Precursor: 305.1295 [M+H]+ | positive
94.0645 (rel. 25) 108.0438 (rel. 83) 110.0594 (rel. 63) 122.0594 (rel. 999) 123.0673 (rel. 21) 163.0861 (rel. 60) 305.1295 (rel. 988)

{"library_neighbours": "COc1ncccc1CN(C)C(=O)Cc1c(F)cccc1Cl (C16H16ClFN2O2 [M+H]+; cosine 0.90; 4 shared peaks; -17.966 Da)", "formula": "C16H17FN2O3", "smiles": "COc1ncccc1CN(C)C(=O)COc1ccc(F)cc1", "name": "2-(4-FLUOROPHENOXY)-N-[(2-METHOXYPYRIDIN-3-YL)METHYL]-N-METHYLACETAMIDE", "instrument": "Orbitrap ID-X", "collision_energy": "NCE 20"}
